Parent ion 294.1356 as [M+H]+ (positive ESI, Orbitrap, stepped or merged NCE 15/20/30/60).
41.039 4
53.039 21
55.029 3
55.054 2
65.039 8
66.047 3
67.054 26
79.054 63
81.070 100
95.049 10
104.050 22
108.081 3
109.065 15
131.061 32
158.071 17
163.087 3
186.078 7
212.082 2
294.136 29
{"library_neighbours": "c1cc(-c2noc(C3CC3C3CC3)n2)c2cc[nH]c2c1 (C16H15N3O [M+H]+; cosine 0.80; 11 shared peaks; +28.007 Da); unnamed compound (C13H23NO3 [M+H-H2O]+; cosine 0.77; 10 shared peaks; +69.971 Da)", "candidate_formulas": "C16H15N5O (+2.3 ppm), C14H20N3O2P (-3.4 ppm), C15H20ClN3O (-4.0 ppm), C8H19N7O3S (+4.5 ppm); 13 CHNOPSFCl formulas within 5 ppm", "formula": "C16H15N5O", "fragments": "131.061 C8H7N2+, 81.070 C6H9+, 79.054 C6H7+, 67.054 C5H7+, 53.039 C4H5+", "smiles": "c1ccc(-c2n[nH]nc2-c2noc(C3CC4(CC4)C3)n2)cc1"}
